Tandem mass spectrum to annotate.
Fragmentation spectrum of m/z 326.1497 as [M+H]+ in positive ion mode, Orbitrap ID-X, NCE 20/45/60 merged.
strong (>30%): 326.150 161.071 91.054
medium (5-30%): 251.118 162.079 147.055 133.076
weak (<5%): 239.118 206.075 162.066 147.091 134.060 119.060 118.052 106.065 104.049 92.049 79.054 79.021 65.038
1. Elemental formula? C18H19N3O3
2. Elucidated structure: c1cc(-c2ccc(CNC(=O)COCc3ccccc3)o2)n(C)n1
